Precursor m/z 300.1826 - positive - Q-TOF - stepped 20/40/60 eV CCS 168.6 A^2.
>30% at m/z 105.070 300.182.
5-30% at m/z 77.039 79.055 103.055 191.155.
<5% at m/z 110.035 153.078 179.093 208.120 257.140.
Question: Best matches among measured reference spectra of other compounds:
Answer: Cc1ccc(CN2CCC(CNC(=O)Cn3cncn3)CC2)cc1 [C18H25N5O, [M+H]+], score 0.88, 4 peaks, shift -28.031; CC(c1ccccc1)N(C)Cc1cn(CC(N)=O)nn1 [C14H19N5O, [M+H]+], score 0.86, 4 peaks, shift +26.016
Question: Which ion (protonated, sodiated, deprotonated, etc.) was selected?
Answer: [M+H]+
Question: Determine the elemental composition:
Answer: C16H21N5O
Question: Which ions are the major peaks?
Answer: 191.155 C12H19N2+, 105.070 C8H9+, 103.055 C8H7+, 79.055 C6H7+, 77.039 C6H5+
Question: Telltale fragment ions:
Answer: 77.039 = phenyl
Question: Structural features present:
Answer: amide; tertiary amine; benzene ring; piperazine
Question: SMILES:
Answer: O=C(Cn1cncn1)N1CCN(CCc2ccccc2)CC1
Question: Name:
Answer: 1-[4-(2-phenylethyl)piperazin-1-yl]-2-(1H-1,2,4-triazol-1-yl)ethan-1-one
